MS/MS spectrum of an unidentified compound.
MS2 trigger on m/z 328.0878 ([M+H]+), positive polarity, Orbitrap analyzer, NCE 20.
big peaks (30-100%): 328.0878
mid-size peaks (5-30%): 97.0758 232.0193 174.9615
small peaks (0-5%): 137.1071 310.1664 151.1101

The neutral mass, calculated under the [M+H]+ assumption, is 328.0878 - 1.0073 = 327.0805 Da.
35 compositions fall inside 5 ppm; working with C14H18ClN3O2S (-0.9 ppm; RDBE 7).
Product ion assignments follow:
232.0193 C9H11ClNO2S+, loss of C5H8N2
174.9615 C6H4ClO2S+, loss of C8H15N3
137.1071 C8H13N2+, loss of C6H6ClNO2S
97.0758 C5H9N2+, loss of C9H10ClNO2S
Putative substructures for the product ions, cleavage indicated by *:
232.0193 *CC(C)NS(=O)(=O)c1ccc(Cl)cc1
174.9615 *S(=O)(=O)c1ccc(Cl)cc1
137.1071 *C(C)Cn1nc(C)cc1C
97.0758 *n1nc(C)cc1C
With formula C14H18ClN3O2S, the structure that explains the spectrum is Cc1cc(C)n(CC(C)NS(=O)(=O)c2ccc(Cl)cc2)n1.
Isomers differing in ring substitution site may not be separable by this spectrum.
